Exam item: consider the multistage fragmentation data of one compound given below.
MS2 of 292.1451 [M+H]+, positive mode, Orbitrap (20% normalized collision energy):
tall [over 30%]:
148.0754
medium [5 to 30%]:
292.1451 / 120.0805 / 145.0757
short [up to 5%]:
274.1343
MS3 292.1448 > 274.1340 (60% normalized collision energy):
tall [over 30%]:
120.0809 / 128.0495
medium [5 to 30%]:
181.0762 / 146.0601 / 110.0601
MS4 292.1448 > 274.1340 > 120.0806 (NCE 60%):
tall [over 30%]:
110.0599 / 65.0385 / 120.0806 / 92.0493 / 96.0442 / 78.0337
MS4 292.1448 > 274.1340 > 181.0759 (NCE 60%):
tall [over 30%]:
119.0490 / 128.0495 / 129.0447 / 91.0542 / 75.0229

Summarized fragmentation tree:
C18H18N3O+ -(H2O)-> C18H16N3+ -(C10H6N2)-> C8H10N+
C18H18N3O+ -(H2O)-> C18H16N3+ -(C6H7N)-> C12H9N2+
FORMULA: C18H17N3O
SMILES: O=C(CCCc1ccccn1)Nc1cnc2ccccc2c1
